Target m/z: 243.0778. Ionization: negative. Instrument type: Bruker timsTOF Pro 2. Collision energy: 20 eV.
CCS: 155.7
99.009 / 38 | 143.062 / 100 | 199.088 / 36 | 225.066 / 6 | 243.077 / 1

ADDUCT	[M-H]-
FORMULA	C13H12N2O3
FRAGMENTS	225.066 C13H9N2O2-; 199.088 C12H11N2O-; 143.062 C9H7N2-; 99.009 C4H3O3-
SMILES	C(CC(=O)Nc1cnc2ccccc2c1)C(=O)O
